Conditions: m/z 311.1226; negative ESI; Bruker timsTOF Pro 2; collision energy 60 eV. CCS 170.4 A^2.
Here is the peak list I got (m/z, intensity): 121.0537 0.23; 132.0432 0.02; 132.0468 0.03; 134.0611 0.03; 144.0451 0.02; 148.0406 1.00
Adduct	[M-H]-
Formula	C15H18F2N2O3
Smiles	COc1ccc(C)cc1NC(=O)C1CCCN1C(=O)C(F)F
